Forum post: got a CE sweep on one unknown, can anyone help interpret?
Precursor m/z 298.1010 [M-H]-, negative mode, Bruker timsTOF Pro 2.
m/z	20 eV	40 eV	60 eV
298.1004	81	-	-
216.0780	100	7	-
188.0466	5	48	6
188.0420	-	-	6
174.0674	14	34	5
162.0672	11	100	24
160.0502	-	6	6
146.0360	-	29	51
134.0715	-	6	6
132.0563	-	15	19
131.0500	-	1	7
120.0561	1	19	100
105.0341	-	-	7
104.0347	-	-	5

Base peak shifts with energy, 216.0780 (C11H10N3O2-) first, then 120.0561 (C6H6N3-) at the top of the ramp.
- Molecular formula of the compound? C13H15F2N3O3
- Which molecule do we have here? 3-(2,2-difluoroethoxy)-N-[3-(5-methylfuran-2-yl)-1H-pyrazol-5-yl]propanamide
- What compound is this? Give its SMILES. Cc1ccc(-c2cc(NC(=O)CCOCC(F)F)[nH]n2)o1
